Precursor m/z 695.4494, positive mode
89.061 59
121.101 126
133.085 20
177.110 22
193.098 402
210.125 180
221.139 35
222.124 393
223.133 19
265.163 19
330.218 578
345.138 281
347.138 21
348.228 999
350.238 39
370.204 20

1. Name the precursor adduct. [2M+H]+
2. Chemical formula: C19H29N3O3
3. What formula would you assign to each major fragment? 348.228 C19H30N3O3+, 330.218 C19H28N3O2+, 222.124 C11H16N3O2+, 210.125 C10H16N3O2+, 193.098 C10H13N2O2+
4. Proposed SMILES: Cc1nc(C(C)(C)C)[nH]c(=O)c1C(=O)N1CCC2(O)CCCCC2C1
5. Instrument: Bruker timsTOF Pro 2
6. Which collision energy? stepped 20/40/60 eV
7. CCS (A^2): 270.6
